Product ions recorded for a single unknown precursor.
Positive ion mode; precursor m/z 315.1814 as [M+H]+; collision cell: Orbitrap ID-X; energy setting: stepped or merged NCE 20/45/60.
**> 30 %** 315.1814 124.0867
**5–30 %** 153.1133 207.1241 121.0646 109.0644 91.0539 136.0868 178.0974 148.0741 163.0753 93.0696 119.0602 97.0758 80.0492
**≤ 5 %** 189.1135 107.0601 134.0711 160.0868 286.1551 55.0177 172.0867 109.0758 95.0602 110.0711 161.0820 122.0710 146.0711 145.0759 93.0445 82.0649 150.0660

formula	C17H22N4O2
smiles	Cc1cccc(OCCC(=O)Nc2cn[nH]c2C2CCNC2)c1
